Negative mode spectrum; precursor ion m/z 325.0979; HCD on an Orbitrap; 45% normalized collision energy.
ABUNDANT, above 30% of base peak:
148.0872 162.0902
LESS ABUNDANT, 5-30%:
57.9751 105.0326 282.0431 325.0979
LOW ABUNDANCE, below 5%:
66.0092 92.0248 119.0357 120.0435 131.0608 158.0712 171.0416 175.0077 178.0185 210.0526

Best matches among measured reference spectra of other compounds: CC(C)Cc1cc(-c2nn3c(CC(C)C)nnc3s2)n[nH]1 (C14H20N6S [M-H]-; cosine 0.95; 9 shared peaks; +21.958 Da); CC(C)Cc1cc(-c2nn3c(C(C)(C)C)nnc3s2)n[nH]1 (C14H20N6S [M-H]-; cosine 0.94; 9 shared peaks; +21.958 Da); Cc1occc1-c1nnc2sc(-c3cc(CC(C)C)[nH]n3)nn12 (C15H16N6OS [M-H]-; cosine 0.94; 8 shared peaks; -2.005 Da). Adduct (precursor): [M-H]-. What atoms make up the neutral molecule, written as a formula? C14H14N8S. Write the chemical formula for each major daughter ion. 282.0431 C11H6N8S-. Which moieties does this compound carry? pyrazole. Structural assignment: CC(C)Cc1cc(-c2nn3c(-c4cnccn4)nnc3s2)n[nH]1.
